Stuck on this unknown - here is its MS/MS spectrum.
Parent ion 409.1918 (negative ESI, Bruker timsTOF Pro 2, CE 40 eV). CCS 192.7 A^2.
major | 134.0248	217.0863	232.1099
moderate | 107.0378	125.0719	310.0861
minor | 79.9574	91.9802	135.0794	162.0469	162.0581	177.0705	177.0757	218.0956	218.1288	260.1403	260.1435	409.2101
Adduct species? [M-H]-. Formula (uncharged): C19H30N4O4S. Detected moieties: amide, methoxy, tertiary amine, sulfonamide, benzene ring, piperazine. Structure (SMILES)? COc1ccc(NC(=O)CN2CCN(S(=O)(=O)N3CCCCCC3)CC2)cc1.
